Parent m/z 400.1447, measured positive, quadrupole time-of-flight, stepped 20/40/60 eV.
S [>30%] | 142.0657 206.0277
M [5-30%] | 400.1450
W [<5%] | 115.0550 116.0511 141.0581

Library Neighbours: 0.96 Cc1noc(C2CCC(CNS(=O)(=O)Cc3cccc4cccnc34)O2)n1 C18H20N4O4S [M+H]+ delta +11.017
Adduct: [M+H]+
Candidate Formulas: C27H17N3O (+0.7 ppm), C19H21N5O3S (+2.3 ppm), C22H23FNO3P (-6.4 ppm); 131 CHNOPSFCl formulas within 10 ppm
Formula: C19H21N5O3S
Name: N-[1-(1-methyl-1H-pyrazol-5-yl)-2-oxopiperidin-3-yl]-1-(quinolin-8-yl)methanesulfonamide
Smiles: Cn1nccc1N1CCCC(NS(=O)(=O)Cc2cccc3cccnc23)C1=O
